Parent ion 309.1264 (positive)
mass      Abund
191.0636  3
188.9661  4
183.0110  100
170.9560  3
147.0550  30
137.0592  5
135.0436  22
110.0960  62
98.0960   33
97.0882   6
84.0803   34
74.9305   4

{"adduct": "[M+H]+", "formula": "C15H20N2O3S", "precursor_ion": "C15H21N2O3S+", "groups": "tertiary amine, sulfonamide, benzene ring, pyrrolidine", "smiles": "O=S(=O)(c1ccc2c(c1)CCO2)N1CC(N2CCCC2)C1", "instrument": "Orbitrap ID-X", "collision_energy": "45% (normalized)"}
